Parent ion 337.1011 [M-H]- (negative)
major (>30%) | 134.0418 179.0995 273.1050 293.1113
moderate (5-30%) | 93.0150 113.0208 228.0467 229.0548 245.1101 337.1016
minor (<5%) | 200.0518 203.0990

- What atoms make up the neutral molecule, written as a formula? C16H16F2N2O4
- So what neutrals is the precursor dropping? CO2 (carbon dioxide) to 293.1113
- Best-matching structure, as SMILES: CN(C)C(CNC(=O)c1cc(C(=O)O)co1)c1c(F)cccc1F
- Instrument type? Bruker timsTOF Pro 2
- CE: stepped 20/40/60 eV
- CCS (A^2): 185.7
